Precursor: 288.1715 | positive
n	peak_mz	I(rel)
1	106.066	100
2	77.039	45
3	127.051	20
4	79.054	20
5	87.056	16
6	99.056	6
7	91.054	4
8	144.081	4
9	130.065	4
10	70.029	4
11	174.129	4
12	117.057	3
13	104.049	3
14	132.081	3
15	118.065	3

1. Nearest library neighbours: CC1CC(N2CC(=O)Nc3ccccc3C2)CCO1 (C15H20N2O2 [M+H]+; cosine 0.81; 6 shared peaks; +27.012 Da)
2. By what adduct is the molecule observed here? [M+H]+
3. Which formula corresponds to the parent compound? C16H21N3O2
4. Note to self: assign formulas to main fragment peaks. 127.051 C5H7N2O2+; 106.066 C7H8N+; 87.056 C3H7N2O+; 79.054 C6H7+; 77.039 C6H5+
5. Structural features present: amide, imide, aniline nitrogen, urea, benzene ring
6. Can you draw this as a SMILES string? C1(CN(CC(=O)N2CCNC2=O)c2ccccc2)CCC1
7. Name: 1-{2-[(cyclobutylmethyl)(phenyl)amino]acetyl}imidazolidin-2-one
8. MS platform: Bruker timsTOF Pro 2
9. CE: 60 eV
10. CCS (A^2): 167.2
